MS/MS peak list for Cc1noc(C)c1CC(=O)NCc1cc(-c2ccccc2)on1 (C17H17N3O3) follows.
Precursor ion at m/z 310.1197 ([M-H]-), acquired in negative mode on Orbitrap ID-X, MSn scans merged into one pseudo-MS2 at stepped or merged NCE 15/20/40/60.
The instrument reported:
41.0031 4
50.0035 3
65.9984 42
102.0348 19
144.0453 100
